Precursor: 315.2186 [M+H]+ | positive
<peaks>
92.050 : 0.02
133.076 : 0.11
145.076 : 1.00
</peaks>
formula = C18H26N4O
fragments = 145.076 C9H9N2+, 133.076 C8H9N2+
smiles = CCC(=O)N1CCC(NCc2cnc3cc(C)ccn23)C(C)C1
instrument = Bruker timsTOF Pro 2
collision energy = 40 eV
ccs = 178.5
